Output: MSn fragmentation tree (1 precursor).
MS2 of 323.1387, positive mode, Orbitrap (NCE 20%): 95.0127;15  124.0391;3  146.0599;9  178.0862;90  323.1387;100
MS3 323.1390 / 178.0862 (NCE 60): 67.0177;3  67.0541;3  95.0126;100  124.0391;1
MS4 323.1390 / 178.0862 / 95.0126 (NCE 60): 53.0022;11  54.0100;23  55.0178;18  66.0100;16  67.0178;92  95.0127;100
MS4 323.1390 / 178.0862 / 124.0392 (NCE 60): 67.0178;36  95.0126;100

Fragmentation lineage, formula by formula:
C19H19N2O3+, minus C9H7NO gives C10H12NO2+, minus C5H9N gives C5H3O2+
C19H19N2O3+, minus C9H7NO gives C10H12NO2+, minus C4H6 gives C6H6NO2+
Ion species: [M+H]+. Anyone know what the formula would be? C19H18N2O3. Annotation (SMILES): O=C(c1ccoc1)N1CCC(Oc2cccc3cccnc23)CC1.
